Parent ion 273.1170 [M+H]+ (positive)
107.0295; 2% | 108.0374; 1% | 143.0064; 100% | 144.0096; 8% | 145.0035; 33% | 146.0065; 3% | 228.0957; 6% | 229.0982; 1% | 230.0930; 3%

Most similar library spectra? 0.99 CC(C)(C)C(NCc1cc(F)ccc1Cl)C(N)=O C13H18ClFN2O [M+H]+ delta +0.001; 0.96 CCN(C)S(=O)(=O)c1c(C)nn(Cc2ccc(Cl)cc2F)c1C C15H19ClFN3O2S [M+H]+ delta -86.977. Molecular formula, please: C13H18ClFN2O. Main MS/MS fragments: 228.0957 C12H16ClFN+; 143.0064 C7H5ClF+. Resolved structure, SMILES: CC(C)(C)C(NCc1cc(Cl)ccc1F)C(N)=O. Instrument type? Bruker timsTOF Pro 2. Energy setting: 40 eV. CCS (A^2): 160.3.
